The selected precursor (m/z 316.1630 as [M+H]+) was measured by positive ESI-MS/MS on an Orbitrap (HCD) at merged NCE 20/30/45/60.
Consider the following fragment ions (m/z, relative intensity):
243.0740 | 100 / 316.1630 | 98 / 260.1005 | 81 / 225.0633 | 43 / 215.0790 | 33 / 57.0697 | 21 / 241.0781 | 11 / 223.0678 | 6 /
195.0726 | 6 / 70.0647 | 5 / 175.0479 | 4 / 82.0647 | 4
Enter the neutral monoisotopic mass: 315.1558. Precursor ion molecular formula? C15H21F3N3O+. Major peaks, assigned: 260.1005 C11H13F3N3O+, 243.0740 C11H10F3N2O+, 225.0633 C11H8F3N2+, 215.0790 C10H10F3N2+, 57.0697 C4H9+. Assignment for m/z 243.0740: C11H10F3N2O+. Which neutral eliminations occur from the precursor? C4H8 (butene) to 260.1005. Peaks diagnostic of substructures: 70.0647 = pyrrolinium (proline/pyrrolidine immonium), 57.0697 = butyl cation. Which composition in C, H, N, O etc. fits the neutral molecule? C15H20F3N3O. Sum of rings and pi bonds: 6. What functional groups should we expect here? amide; aniline nitrogen; pyridine; pyrrolidine; trifluoromethyl. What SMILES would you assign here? N1(c2cccc(C(F)(F)F)n2)CCC(C(=O)NC(C)(C)C)C1.
